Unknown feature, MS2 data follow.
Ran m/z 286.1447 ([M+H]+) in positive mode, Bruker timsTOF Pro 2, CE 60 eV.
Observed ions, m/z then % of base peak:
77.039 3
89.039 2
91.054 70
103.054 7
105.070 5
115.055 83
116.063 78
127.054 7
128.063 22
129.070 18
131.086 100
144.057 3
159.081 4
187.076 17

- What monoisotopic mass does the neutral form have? 285.1365
- Assign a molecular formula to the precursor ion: C17H20NO3+
- Which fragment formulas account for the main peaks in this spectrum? 187.076 C12H11O2+; 159.081 C11H11O+; 131.086 C10H11+; 129.070 C10H9+; 128.063 C10H8+; 127.054 C10H7+; 116.063 C9H8+; 115.055 C9H7+
- Fragment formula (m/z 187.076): C12H11O2+
- what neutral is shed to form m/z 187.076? C5H9NO
- Structurally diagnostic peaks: 77.039 = phenyl
- Based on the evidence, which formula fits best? C17H19NO3
- Degree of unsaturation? 9
- What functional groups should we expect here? amide; alcohol; benzene ring; furan; alkyne
- Annotation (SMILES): C#CCC(CO)NC(=O)c1oc2c(C)ccc(C)c2c1C
